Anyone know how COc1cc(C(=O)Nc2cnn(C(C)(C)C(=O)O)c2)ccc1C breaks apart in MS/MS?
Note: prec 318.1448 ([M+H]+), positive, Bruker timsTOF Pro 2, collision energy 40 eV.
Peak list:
# +++, >30%
149.060
# ++, 5-30%
121.065 91.055 232.109
# +, <5%
272.140 123.081 110.036 108.058
CCS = 184.5
